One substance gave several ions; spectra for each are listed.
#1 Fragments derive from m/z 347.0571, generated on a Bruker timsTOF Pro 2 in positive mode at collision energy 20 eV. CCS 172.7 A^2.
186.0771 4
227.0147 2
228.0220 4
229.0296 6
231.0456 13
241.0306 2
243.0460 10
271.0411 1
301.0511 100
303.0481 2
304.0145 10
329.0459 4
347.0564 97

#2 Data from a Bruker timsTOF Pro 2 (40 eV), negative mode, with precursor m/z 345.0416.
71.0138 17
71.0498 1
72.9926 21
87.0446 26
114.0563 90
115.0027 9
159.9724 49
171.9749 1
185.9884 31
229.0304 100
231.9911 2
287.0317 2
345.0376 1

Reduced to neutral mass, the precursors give 346.0498 from 347.0571 as [M+H]+; 346.0489 from 345.0416 as [M-H]-.
{"formula": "C14H16Cl2N2O4", "fragments": "from the [M-H]- precursor, 229.0304 C10H11Cl2N2-; 185.9884 C8H6Cl2N-; 159.9724 C6H4Cl2N-; 114.0563 C5H8NO2-; 72.9926 C2HO3-", "smiles": "O=C(O)COCC(=O)N1CCN(c2ccc(Cl)cc2Cl)CC1"}
